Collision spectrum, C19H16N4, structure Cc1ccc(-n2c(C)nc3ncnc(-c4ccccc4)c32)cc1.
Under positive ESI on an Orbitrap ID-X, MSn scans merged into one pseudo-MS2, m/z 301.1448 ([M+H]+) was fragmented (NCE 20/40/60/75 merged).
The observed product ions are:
strong (>30%): 301.145
medium (5-30%): 91.054 115.041 130.065 142.052 155.060 285.114 286.122
weak (<5%): 65.038 103.054 114.034 169.063
